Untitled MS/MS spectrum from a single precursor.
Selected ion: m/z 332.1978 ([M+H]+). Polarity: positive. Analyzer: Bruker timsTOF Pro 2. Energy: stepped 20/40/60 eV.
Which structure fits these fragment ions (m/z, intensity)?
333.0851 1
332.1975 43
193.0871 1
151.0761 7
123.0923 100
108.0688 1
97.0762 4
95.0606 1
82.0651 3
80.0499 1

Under [M+H]+, neutral M equals 332.1978 - 1.0073 = 331.1905 Da.
Formula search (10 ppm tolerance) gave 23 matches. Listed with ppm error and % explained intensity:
C15H26FN3O4 -0.6 ppm, 99%
C11H25N9OS +0.7 ppm, 99%
C18H25N3O3 +2.8 ppm, 99%
C13H26ClN7O +5.4 ppm, 99%
Tied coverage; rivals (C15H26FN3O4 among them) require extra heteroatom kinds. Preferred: C18H25N3O3, +2.8 ppm, RDBE 8.
Fragment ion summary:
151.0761 C9H11O2+, loss of C9H15N3O
123.0923 C7H11N2+, loss of C11H15NO3
97.0762 C5H9N2+, loss of C13H17NO3
Structural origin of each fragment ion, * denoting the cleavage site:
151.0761 *Cc1ccc(OC)c(OC)c1
123.0923 *C(C)c1cnn(C)c1C
97.0762 *c1cnn(C)c1C
ID: COc1ccc(CCC(=O)NC(C)c2cnn(C)c2C)cc1OC  FORMULA: C18H25N3O3
